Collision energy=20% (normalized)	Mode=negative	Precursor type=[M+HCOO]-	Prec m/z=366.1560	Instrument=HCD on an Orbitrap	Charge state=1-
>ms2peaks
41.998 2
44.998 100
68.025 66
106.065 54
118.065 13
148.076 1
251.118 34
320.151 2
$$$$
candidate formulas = C15H25F2NO2S (+1.2 ppm), C18H27NS2 (-2.2 ppm), C18H19N5O (-3.6 ppm); 13 CHNOPSFCl formulas within 5 ppm
formula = C18H19N5O
fragments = 251.118 C16H15N2O-, 118.065 C8H8N-, 106.065 C7H8N-, 68.025 C2H2N3-
smiles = Cc1cccc(NC(=O)NC(Cn2nccn2)c2ccccc2)c1
